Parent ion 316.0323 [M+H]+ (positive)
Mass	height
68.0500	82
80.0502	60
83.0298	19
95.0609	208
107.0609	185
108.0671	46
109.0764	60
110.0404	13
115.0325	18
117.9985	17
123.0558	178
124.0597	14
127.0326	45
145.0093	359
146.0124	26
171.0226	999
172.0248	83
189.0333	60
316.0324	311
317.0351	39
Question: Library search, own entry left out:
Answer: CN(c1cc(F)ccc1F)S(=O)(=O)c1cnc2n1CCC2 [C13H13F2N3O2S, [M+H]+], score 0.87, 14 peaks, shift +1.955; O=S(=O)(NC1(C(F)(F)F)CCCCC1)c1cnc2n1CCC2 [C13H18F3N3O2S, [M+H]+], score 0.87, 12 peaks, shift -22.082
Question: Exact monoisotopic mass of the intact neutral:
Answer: 315.0245
Question: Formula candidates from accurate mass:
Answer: C12H11ClFN3O2S (+1.8 ppm), C17H8ClF2NO (-3.9 ppm), C9H11F2NO7S (+8.2 ppm); 74 CHNOPSFCl formulas within 10 ppm
Question: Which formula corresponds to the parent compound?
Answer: C12H11ClFN3O2S
Question: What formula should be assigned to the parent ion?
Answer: C12H12ClFN3O2S+
Question: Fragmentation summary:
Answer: 171.0226 C6H7N2O2S+, 107.0609 C6H7N2+, 95.0609 C5H7N2+
Question: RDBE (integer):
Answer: 8
Question: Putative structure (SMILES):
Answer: O=S(=O)(Nc1ccc(F)c(Cl)c1)c1cnc2n1CCC2
Question: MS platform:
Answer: Bruker timsTOF Pro 2
Question: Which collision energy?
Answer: 20/40/60 eV combined
Question: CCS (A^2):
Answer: 168.3
